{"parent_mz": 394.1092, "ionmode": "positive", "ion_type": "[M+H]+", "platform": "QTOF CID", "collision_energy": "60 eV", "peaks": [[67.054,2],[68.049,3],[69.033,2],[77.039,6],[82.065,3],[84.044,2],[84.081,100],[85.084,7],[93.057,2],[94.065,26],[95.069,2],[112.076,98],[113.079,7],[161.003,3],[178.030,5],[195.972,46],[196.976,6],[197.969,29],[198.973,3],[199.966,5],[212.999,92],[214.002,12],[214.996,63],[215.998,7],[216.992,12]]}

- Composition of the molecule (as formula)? C19H21Cl2N3O2
- What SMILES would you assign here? CCCC(=O)N1CCC(C(=O)Nc2ccc3c(Cl)cc(Cl)cc3n2)CC1
- Which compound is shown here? 1-butanoyl-N-(5,7-dichloroquinolin-2-yl)piperidine-4-carboxamide
